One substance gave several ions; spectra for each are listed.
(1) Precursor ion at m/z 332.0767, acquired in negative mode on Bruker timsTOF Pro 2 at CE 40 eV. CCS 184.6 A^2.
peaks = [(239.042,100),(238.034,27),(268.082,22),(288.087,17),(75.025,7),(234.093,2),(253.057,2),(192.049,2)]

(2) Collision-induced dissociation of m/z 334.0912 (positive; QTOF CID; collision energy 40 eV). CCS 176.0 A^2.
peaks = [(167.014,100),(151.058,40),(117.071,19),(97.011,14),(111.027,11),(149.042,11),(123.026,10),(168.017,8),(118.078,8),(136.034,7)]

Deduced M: 333.0840 from 332.0767 as [M-H]-; 333.0839 from 334.0912 as [M+H]+.
Formula	C17H16FNO3S
Fragments	from the [M-H]- precursor, 288.087 C16H15FNOS-
Smiles	CCC1c2ccsc2CCN1C(=O)c1ccc(C(=O)O)cc1F
Name	4-{4-ethyl-4H,5H,6H,7H-thieno[3,2-c]pyridine-5-carbonyl}-3-fluorobenzoic acid
